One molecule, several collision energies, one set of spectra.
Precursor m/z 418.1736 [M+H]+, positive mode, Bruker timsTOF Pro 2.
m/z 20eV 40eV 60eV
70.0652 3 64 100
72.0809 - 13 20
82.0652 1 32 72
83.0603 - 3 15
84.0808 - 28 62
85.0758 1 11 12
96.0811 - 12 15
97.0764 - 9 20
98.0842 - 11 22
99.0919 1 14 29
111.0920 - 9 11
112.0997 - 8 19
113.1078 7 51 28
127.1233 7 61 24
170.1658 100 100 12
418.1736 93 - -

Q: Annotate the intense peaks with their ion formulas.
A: 170.1658 C9H20N3+, 127.1233 C7H15N2+
Q: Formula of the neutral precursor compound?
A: C17H23ClF3N7
Q: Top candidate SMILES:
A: CN1CCN(C)CCN(Cc2nnnn2-c2ccc(Cl)cc2C(F)(F)F)CC1
